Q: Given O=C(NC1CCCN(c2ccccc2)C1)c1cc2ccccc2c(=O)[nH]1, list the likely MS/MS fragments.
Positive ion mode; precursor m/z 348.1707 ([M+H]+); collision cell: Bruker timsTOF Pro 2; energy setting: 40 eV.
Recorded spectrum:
Large [>30%]: 160.1133 | Medium [5-30%]: 104.0502 132.0817 144.0454 158.0973 | Small [<5%]: 106.0658 118.0659 255.1138
CCS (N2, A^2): 193.0
